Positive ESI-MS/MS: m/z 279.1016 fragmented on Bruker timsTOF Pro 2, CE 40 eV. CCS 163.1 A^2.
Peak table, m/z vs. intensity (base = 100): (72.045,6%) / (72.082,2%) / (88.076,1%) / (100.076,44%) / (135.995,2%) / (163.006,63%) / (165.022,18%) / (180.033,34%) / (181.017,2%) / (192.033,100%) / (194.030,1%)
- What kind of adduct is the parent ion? [M+H]+
- Suggest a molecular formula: C13H15ClN4O
- Exam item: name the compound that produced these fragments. 3-[(6-chloroquinoxalin-2-yl)amino]-N,N-dimethylpropanamide
- Annotated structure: CN(C)C(=O)CCNc1cnc2cc(Cl)ccc2n1
